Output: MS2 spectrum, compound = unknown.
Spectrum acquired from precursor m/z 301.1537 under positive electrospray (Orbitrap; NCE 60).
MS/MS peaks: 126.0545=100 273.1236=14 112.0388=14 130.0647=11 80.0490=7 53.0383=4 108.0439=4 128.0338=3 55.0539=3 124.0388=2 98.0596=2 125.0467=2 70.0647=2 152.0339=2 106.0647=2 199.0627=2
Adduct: [M+H]+
Neutral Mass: 300.1474
Formula: C17H20N2O3
Rdbe: 9
Smiles: CCOc1cn(C)c(C(=O)Nc2ccccc2CC)cc1=O
